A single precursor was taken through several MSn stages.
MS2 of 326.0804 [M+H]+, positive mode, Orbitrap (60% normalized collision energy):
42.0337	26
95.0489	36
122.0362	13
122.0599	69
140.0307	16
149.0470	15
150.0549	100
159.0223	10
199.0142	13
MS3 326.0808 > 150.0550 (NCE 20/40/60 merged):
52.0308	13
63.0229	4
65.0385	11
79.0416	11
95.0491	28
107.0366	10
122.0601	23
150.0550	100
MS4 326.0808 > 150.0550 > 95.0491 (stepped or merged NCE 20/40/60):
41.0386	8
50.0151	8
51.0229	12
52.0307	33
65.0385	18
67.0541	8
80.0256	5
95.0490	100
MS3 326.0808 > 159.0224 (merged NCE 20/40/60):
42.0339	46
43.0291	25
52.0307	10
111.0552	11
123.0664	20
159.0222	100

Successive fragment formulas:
C13H16N3O5S+ -(C5H8N2O3S)-> C8H8NO2+ -(C2HNO)-> C6H7O+
C13H16N3O5S+ -(C8H9NO3)-> C5H7N2O2S+
Formula	C13H15N3O5S
Smiles	COc1ccc(C(=O)O)c(NS(=O)(=O)c2cn(C)nc2C)c1
Name	2-(1,3-dimethyl-1H-pyrazole-4-sulfonamido)-4-methoxybenzoic acid
